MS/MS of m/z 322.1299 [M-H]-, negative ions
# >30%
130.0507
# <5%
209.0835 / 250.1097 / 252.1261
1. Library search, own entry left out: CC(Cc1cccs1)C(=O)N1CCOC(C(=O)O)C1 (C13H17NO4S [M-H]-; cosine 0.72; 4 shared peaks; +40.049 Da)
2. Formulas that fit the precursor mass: C16H21NO6 (+0.9 ppm), C12H20F3N5S (-6.1 ppm), C20H21NOS (+8.6 ppm), C12H17N7O4 (+9.2 ppm); 35 CHNOPSFCl formulas within 10 ppm
3. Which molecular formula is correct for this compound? C16H21NO6
4. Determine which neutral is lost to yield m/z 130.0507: C11H12O3
5. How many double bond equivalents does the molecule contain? 7
6. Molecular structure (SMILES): C(=O)(O)C1CN(C(=O)CCc2cc(OC)cc(OC)c2)CCO1
7. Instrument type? Bruker timsTOF Pro 2
8. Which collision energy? 40 eV
9. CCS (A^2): 176.4
